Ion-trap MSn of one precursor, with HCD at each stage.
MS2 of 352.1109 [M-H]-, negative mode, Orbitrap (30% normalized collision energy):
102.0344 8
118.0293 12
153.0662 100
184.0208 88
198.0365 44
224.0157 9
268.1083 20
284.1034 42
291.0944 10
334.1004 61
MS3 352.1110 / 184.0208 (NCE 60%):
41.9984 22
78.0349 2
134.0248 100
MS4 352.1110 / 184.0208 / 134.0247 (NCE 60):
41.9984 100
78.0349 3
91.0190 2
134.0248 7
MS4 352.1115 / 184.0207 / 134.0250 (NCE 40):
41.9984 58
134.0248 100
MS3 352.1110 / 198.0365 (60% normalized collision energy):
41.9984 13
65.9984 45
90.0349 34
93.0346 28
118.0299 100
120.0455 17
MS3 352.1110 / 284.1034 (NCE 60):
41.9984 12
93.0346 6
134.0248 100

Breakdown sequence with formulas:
C16H16F2N3O4-, minus CH2F2O gives C15H14N3O3-
What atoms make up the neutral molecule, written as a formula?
C16H17F2N3O4
Compound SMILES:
NC(=O)C1(NC(=O)CN2C(=O)C(F)(F)Oc3ccccc32)CCCC1
